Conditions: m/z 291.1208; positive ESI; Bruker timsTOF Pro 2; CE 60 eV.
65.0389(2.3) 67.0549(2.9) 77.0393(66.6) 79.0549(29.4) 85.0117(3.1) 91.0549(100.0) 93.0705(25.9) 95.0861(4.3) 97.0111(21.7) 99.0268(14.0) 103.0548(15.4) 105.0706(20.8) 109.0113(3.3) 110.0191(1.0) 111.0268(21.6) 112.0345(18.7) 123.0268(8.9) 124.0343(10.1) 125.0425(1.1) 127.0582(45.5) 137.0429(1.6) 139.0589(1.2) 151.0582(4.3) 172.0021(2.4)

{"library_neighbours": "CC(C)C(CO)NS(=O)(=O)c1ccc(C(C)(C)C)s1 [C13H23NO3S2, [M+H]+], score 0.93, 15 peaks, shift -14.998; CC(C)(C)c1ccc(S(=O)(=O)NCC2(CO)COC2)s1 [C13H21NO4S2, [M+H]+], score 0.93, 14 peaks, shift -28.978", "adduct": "[M+H]+", "candidate_formulas": "C7H17F3N6OS (-0.5 ppm), C17H19FOS (-1.9 ppm), C8H19FN2O8 (+3.4 ppm), C12H22N2O2S2 (+4.3 ppm), C17H16F2O2 (+5.8 ppm); 35 CHNOPSFCl formulas within 10 ppm", "formula": "C12H22N2O2S2", "fragments": "127.0582 C7H11S+, 124.0343 C7H8S+, 123.0268 C7H7S+", "groups": "primary amine; sulfonamide; thiophene", "smiles": "CC(C)(N)CNS(=O)(=O)c1ccc(C(C)(C)C)s1"}
